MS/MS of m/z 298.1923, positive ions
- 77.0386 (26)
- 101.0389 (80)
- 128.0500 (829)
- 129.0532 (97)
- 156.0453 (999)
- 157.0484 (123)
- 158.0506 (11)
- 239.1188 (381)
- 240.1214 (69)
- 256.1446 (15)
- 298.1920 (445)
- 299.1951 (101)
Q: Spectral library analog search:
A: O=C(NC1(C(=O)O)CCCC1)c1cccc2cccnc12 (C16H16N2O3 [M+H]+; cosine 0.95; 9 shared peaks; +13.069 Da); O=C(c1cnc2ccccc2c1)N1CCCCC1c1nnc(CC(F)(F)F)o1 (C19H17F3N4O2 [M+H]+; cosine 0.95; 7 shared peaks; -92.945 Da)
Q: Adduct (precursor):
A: [M+H]+
Q: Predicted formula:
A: C18H23N3O
Q: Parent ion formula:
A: C18H24N3O+
Q: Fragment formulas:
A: 239.1188 C15H15N2O+, 156.0453 C10H6NO+, 128.0500 C9H6N+
Q: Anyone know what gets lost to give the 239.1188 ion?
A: C3H9N
Q: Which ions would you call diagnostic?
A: 77.0386 = phenyl
Q: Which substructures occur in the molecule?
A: amide, secondary amine, benzene ring, pyridine, piperidine
Q: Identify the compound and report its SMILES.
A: CC(C)NC1CCCN(C(=O)c2ccc3cccnc3c2)C1
Q: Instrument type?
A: Bruker timsTOF Pro 2
Q: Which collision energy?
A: 20/40/60 eV combined
Q: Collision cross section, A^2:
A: 173.8
